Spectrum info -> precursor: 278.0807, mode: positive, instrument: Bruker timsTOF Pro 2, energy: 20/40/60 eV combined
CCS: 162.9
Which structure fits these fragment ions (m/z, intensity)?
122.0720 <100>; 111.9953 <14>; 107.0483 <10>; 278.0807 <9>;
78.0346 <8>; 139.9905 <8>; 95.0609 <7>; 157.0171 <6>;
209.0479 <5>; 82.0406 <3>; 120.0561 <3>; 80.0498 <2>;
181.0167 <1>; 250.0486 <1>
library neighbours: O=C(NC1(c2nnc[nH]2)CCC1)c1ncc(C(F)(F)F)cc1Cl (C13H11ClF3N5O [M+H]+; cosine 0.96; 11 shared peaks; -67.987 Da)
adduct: [M+H]+
formula: C12H12ClN5O
name: 5-chloro-N-[1-(4H-1,2,4-triazol-3-yl)cyclobutyl]pyridine-2-carboxamide
smiles: O=C(NC1(c2nnc[nH]2)CCC1)c1ccc(Cl)cn1
